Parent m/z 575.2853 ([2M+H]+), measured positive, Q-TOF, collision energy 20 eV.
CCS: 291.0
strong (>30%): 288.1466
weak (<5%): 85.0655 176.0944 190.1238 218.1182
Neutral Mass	287.1382
Formula	C14H17N5O2
Name	rac-(2R,5R)-5-methyl-N-{3-[(2H-1,2,3,4-tetrazol-5-yl)methyl]phenyl}oxolane-2-carboxamide
Smiles	CC1CCC(C(=O)Nc2cccc(Cc3nn[nH]n3)c2)O1
